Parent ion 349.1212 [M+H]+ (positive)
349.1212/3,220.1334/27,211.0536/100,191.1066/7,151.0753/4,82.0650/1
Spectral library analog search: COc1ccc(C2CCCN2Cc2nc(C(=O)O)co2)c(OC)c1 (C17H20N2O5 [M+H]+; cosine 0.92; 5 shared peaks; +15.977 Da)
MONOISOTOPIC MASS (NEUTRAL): 348.1144
Formula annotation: C17H20N2O4S
Annotate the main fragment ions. 220.1334 C13H18NO2+, 211.0536 C9H11N2O2S+, 191.1066 C12H15O2+
Rings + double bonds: 9
Canonical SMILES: COc1ccc(C2CCCN2Cc2nc(C(=O)O)cs2)c(OC)c1
Instrument: Orbitrap ID-X
Which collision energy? NCE 20%
